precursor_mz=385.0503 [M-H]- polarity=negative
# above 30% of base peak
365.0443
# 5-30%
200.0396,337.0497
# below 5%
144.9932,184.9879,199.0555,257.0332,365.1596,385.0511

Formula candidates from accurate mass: C16H16F2N2O3S2 (+1.4 ppm), C19H7F5N4 (-3.9 ppm), C10H19Cl2F3N4O2S (+4.6 ppm), C17H17Cl2FN2O3 (-6.3 ppm), C11H14F4N6OS2 (-8.0 ppm); 219 CHNOPSFCl formulas within 10 ppm. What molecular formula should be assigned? C16H16F2N2O3S2. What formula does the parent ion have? C16H15F2N2O3S2-. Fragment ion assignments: 365.0443 C16H14FN2O3S2-; 200.0396 C8H10NO3S-; 184.9879 C8H3F2OS-. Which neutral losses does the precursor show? FH (hydrogen fluoride) to 365.0443. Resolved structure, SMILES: N(C)(C)S(=O)(=O)c1cccc(NC(=O)CSc2ccc(F)cc2F)c1. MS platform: Bruker timsTOF Pro 2. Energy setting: 20 eV. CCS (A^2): 185.4.
